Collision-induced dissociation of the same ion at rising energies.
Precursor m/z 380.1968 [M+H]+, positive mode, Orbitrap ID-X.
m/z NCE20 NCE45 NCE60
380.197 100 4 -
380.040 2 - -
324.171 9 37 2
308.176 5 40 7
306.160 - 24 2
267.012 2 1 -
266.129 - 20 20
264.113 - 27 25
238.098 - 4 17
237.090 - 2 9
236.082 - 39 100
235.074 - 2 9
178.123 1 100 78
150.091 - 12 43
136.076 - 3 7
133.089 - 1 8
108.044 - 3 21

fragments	324.171 C19H22N3O2+, 308.176 C19H22N3O+, 306.160 C19H20N3O+, 266.129 C16H16N3O+, 264.113 C16H14N3O+, 238.098 C14H12N3O+, 178.123 C11H16NO+, 150.091 C9H12NO+
formula	C22H25N3O3
smiles	CCCN(c1ccc(OCC)cc1)c1nc(C(=O)OCC)nc2ccccc12
